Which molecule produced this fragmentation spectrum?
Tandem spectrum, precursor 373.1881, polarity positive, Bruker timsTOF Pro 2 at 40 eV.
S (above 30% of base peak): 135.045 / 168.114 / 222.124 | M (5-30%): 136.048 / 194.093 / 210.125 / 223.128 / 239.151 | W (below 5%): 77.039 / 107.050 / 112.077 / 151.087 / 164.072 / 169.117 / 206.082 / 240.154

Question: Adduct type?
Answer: [M+H]+
Question: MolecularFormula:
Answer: C19H24N4O4
Question: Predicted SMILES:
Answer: O=C(CCNC(=O)c1ccc(C)cc1O)N1CCC(c2nc(C)no2)CC1
